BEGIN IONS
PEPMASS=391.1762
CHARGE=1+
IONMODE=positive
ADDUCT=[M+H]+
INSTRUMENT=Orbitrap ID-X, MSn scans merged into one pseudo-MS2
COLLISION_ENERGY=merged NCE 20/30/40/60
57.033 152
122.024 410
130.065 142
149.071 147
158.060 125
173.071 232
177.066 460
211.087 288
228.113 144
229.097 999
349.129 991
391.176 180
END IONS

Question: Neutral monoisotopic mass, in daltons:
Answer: 390.1692
Question: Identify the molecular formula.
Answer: C22H22N4O3
Question: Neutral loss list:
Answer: C3H6 (propene) to 349.129
Question: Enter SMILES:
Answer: CC(C)Oc1ccc(C(=O)N2CC(n3nc(-c4ccccc4)ccc3=O)C2)cn1
